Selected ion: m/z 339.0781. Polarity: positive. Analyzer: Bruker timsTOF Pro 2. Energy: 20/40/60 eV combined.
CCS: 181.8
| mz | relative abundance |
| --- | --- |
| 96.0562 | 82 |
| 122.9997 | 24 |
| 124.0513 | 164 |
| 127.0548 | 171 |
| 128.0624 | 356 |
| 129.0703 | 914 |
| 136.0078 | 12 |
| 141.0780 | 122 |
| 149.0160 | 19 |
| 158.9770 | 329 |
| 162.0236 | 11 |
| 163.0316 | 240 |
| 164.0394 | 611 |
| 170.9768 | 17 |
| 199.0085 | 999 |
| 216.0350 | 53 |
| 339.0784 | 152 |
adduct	[M+H]+
formula	C15H16Cl2N4O
smiles	Cc1n[nH]c(CC(=O)NC(c2c(Cl)cccc2Cl)C2CC2)n1
name	N-[cyclopropyl(2,6-dichlorophenyl)methyl]-2-(3-methyl-1H-1,2,4-triazol-5-yl)acetamide
